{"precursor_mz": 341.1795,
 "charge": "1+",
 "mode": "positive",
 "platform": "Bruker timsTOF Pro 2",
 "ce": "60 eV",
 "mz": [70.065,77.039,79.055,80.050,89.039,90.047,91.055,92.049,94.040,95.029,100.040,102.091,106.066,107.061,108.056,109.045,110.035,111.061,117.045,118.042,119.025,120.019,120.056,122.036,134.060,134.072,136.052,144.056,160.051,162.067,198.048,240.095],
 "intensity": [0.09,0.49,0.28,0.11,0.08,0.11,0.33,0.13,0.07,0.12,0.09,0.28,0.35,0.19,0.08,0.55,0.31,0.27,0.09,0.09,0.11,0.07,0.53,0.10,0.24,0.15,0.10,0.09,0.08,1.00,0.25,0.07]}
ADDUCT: [M+H]+
FORMULA: C16H22F2N4O2
SMILES: COC1CCN(C(=O)c2cnn3c2NC(C2CC2)CC3C(F)F)C1
